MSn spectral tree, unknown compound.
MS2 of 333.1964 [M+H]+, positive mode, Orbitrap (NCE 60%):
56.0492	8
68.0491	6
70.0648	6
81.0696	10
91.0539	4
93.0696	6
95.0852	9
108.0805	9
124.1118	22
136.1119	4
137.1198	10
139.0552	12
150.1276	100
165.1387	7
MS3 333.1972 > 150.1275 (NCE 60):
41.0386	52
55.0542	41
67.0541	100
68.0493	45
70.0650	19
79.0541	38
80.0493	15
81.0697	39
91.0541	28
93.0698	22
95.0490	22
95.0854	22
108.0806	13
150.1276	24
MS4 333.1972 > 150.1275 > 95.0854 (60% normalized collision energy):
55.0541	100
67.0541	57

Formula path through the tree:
C19H26FN2O2+ -(C9H10FNO2)-> C10H16N+ -(C3H5N)-> C7H11+
Question: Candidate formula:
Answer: C19H25FN2O2
Question: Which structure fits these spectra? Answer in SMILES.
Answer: CC(Oc1ccccc1F)C(=O)N1CC(N2CC3CCCC3C2)C1
